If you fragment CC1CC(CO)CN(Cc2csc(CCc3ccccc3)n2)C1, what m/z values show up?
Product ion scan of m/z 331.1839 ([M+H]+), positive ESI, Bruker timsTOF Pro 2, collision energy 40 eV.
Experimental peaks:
70.995 : 8
132.081 : 5
161.043 : 5
168.081 : 12
169.088 : 8
202.069 : 100
204.068 : 6
